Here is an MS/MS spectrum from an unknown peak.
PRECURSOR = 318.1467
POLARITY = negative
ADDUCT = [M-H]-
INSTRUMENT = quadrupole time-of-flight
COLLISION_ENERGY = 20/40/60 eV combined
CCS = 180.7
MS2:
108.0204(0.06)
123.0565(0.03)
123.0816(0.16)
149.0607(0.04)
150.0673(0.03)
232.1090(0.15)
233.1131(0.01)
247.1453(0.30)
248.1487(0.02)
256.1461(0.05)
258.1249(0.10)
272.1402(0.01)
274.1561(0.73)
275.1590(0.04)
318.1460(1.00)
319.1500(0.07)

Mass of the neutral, [M-H]- basis: 318.1467 + 1.0073 = 319.1540 Da
30 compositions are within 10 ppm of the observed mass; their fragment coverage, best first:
C9H18FN9O3 +7.2 ppm, 94%
C14H26NO5P -2.8 ppm, 93%
C10H22N7O3P +5.6 ppm, 93%
C15H24F2NO2P +8.5 ppm, 93%
C16H21N3O4 +2.4 ppm, 92%
Fragment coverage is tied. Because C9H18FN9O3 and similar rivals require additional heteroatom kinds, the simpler C16H21N3O4 is chosen (+2.4 ppm; RDBE 8).
Main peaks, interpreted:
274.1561 C15H20N3O2-, loss of carbon dioxide (CO2)
258.1249 C14H16N3O2-, loss of C2H4O2
232.1090 C12H14N3O2-, loss of C4H6O2
123.0816 C8H11O-, loss of C8H9N3O3
108.0204 C4H2N3O-, loss of C12H18O3
Rough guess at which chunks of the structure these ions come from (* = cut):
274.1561 *C(C)(C)n1cc(NC(=O)c2cc(CC)c(CC)o2)cn1
232.1090 *n1cc(NC(=O)c2cc(CC)c(CC)o2)cn1
123.0816 *c1cc(CC)c(CC)o1
108.0204 *C(=O)Nc1cnn(*)c1
Assigned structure CCc1cc(C(=O)Nc2cnn(C(C)(C)C(=O)O)c2)oc1CC; molecular formula C16H21N3O4.
